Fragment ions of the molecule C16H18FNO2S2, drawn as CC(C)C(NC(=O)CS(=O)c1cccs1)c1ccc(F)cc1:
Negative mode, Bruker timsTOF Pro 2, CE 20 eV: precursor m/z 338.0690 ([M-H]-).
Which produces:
# m/z (Th)|Int. %
60.9759|25
82.9957|63
126.9680|100
144.9781|42
338.0691|10
